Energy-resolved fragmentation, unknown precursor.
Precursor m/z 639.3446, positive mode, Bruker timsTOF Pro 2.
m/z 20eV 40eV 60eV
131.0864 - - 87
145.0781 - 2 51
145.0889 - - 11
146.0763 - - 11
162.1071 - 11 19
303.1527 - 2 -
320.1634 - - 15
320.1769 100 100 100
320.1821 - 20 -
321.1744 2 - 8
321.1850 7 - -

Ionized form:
[2M+H]+
Molecular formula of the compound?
C20H21N3O
Structure, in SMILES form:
c12ccccc1CCCC2C(=O)NCCc1c[nH]c2ncccc12
